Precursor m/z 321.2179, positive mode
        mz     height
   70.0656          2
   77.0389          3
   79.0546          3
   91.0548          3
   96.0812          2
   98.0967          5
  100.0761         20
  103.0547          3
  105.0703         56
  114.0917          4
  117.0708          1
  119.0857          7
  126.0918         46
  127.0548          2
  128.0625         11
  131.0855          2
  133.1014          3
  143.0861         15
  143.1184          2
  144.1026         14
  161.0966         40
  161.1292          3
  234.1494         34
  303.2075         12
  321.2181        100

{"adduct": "[M+H]+", "candidate_formulas": "C18H28N2O3 (+2.0 ppm), C17H33ClO3 (-3.7 ppm), C18H28F4 (-6.5 ppm); 15 CHNOPSFCl formulas within 10 ppm", "formula": "C18H28N2O3", "fragments": "161.0966 C11H13O+; 126.0918 C7H12NO+; 105.0703 C8H9+", "rdbe": "6", "smiles": "c1cc(C)ccc1CCCC(=O)NCC(O)CN1CCOCC1", "instrument": "Bruker timsTOF Pro 2", "collision_energy": "stepped 20/40/60 eV", "ccs": "174.7"}
